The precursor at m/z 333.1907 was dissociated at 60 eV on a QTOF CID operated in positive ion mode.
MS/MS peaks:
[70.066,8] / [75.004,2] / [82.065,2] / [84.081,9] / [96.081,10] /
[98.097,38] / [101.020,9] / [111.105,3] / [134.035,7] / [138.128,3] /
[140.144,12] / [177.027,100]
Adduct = [M+H]+
Neutral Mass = 332.1824
Precursor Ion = C15H24F3N4O+
Formula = C15H23F3N4O
Groups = amide, tertiary amine, piperidine, pyrazole, trifluoromethyl
Smiles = CCCCN1CCC(NC(=O)c2cn(C)nc2C(F)(F)F)CC1
